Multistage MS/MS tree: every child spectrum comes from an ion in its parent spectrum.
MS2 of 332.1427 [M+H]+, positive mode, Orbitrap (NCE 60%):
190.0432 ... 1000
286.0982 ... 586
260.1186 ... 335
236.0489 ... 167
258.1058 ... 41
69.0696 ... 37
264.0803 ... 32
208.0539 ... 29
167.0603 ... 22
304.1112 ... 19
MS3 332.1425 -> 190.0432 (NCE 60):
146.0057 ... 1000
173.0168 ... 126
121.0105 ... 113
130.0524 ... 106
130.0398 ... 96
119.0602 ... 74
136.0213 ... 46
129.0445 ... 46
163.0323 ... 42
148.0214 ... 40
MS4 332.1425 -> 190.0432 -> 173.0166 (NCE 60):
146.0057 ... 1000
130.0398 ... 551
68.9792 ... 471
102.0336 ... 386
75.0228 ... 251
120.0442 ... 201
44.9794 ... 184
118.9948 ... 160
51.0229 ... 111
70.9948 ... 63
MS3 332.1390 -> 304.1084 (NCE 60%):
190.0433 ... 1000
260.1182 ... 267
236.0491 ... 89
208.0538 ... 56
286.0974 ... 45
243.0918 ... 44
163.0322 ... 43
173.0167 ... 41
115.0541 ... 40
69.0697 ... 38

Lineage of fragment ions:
C17H22N3O2S+ -(C8H14O2)-> C9H8N3S+ -(H3N)-> C9H5N2S+
What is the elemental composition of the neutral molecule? C17H21N3O2S
Structure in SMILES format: CCOC(=O)C1CCc2sc3ncnc(NC4CCCC4)c3c21
